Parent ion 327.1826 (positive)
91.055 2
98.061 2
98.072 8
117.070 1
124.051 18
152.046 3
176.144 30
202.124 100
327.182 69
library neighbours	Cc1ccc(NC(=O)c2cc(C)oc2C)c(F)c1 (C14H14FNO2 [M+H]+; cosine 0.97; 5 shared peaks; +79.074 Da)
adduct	[M+H]+
candidate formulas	C18H22N4O2 (+3.2 ppm), C10H26N6O4S (+5.2 ppm), C14H28ClFN2O3 (-5.9 ppm); 32 CHNOPSFCl formulas within 10 ppm
formula	C18H22N4O2
precursor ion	C18H23N4O2+
smiles	C(=O)(C(=O)Nc1ccn(C)n1)N1CCCCC1Cc1ccccc1
instrument	Bruker timsTOF Pro 2
collision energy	20 eV
ccs	174.7
